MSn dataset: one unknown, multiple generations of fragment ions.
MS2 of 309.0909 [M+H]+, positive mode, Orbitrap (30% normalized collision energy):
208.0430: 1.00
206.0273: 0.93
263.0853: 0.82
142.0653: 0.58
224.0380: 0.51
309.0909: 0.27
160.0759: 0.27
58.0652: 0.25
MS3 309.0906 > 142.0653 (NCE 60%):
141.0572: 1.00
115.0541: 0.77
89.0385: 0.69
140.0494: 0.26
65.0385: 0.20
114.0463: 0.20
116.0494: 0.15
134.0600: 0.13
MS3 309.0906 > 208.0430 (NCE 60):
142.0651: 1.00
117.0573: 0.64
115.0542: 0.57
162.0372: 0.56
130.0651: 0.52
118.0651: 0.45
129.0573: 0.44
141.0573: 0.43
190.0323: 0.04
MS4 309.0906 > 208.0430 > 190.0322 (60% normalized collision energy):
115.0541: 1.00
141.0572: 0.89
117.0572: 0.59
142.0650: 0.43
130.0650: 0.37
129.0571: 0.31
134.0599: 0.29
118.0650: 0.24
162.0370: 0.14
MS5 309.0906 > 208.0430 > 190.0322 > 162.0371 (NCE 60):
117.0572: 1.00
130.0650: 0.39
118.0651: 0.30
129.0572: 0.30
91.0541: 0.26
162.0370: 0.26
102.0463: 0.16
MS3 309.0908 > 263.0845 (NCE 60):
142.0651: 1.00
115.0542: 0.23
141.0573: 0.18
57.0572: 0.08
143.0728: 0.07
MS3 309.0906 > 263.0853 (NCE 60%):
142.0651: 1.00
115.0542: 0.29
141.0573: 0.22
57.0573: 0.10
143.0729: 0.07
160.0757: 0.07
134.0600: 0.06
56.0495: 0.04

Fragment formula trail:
C14H17N2O4S+ -(C4H9NO4S)-> C10H8N+
C14H17N2O4S+ -(C4H7NO2)-> C10H10NO2S+ -(H2O)-> C10H8NOS+ -(CO)-> C9H8NS+
C14H17N2O4S+ -(CH2O2)-> C13H15N2O2S+
C14H17N2O4S+ -(CH2O2)-> C13H15N2O2S+
- Give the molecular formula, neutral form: C14H16N2O4S
- SMILES: c1c(C)cc(S(=O)(=O)N(C)C(C)C(=O)O)c2ncccc12
- Record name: (2S)-2-(N-methyl-6-methylquinoline-8-sulfonamido)propanoic acid
